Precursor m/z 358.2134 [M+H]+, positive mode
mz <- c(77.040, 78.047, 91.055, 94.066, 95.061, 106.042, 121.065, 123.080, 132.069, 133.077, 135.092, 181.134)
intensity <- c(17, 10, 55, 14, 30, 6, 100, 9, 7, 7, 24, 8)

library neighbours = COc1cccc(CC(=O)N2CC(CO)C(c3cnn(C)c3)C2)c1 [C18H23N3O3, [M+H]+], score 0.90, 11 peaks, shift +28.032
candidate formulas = C12H29ClFN7O2 (+1.7 ppm), C20H27N3O3 (+2.5 ppm), C12H32ClN7OS (-4.6 ppm), C25H27NO (-8.8 ppm), C10H31N9OS2 (-8.9 ppm); 41 CHNOPSFCl formulas within 10 ppm
formula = C20H27N3O3
fragments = 135.092 C8H11N2+; 123.080 C8H11O+; 121.065 C8H9O+; 95.061 C5H7N2+; 94.066 C6H8N+; 91.055 C7H7+; 78.047 C6H6+; 77.040 C6H5+
diagnostic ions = 91.055 = benzyl/tropylium; 77.040 = phenyl
smiles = CCOCC1CN(C(=O)Cc2cccc(OC)c2)CC1c1cnn(C)c1
instrument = Bruker timsTOF Pro 2
collision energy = 60 eV
ccs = 193.1
